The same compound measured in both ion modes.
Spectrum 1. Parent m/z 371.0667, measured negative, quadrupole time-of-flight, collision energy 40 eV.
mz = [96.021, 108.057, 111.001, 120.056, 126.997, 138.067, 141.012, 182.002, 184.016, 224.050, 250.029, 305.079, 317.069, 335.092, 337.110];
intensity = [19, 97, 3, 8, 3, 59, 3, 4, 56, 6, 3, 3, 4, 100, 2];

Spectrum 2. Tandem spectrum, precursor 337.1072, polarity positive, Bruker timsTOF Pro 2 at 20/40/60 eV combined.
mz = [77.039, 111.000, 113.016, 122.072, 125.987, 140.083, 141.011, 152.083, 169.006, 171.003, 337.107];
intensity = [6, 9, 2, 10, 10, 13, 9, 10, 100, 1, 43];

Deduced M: 336.0973 from 371.0667 as [M+Cl]-, 336.0999 from 337.1072 as [M+H]+.
{"formula": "C15H17ClN4O3", "fragments": "from the [M+H]+ precursor, 169.006 C8H6ClO2+; 152.083 C7H10N3O+; 140.083 C6H10N3O+; 122.072 C6H8N3+; 111.000 C6H4Cl+", "smiles": "COc1ccc(C(=O)NCC2CCOC2c2ncn[nH]2)cc1Cl"}
